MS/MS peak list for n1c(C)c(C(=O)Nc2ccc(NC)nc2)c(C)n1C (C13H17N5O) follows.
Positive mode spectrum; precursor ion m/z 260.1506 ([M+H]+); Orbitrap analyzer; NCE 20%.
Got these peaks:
above 30% of base peak: 260.1509
5-30%: 150.0664
